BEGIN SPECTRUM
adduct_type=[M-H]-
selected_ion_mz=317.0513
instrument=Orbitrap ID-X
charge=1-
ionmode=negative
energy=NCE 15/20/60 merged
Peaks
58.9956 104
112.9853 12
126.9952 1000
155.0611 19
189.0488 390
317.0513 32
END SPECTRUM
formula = C16H15ClN2OS
groups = thioether; benzene ring; imidazole; aryl chloride
smiles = c1(OCCSCc2nc3ccccc3[nH]2)ccc(Cl)cc1
